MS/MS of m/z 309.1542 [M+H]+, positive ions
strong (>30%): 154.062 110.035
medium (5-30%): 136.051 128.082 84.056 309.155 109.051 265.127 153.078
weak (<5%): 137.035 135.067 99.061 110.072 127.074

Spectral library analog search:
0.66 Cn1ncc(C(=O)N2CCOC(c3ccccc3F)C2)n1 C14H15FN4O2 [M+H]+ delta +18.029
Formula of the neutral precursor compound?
C12H19F3N4O2
Parent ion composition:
C12H20F3N4O2+
Give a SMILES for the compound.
CC(C)(C)C(NC(=O)c1cnn(CCO)c1N)C(F)(F)F
Instrument:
Bruker timsTOF Pro 2
Which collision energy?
40 eV
CCS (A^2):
173.1
